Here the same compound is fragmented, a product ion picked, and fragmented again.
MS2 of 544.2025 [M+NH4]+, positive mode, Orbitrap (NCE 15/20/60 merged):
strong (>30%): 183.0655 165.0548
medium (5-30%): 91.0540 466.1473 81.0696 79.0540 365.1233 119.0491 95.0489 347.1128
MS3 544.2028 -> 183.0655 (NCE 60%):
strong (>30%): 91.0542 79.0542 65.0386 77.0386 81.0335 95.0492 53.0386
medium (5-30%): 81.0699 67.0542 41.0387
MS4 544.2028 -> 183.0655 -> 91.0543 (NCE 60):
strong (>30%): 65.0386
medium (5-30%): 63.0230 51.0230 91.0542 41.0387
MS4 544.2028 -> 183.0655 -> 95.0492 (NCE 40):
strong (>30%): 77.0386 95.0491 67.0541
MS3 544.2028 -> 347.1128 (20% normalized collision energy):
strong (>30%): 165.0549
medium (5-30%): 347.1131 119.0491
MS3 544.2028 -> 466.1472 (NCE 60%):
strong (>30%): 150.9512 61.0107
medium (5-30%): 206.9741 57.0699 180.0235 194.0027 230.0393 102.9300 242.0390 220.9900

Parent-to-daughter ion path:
C24H34NO13+ -(C15H23NO9)-> C9H11O4+ -(C2H4O4)-> C7H7+
C24H34NO13+ -(C15H23NO9)-> C9H11O4+ -(C3H4O3)-> C6H7O+
C24H34NO13+ -(C6H15NO6)-> C18H19O7+
C24H34NO13+ -(C2H8NO2)-> C22H26O11+
1. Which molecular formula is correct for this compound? C24H30O13
2. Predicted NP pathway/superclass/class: Terpenoids; Monoterpenoids; Iridoids monoterpenoids
3. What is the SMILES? c1c(C(=O)OC2C3C=COC(OC4OC(CO)C(O)C(O)C4O)C3C3(CO)OC23)ccc(OC)c1OC
4. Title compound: 6-O-Veratroylcatalpol
5. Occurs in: Veronica persica, Veronica kellereri and others
